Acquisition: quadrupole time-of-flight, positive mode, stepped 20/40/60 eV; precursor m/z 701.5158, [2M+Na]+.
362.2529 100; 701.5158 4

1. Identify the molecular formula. C17H33N5O2
2. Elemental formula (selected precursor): C34H66N10NaO4+
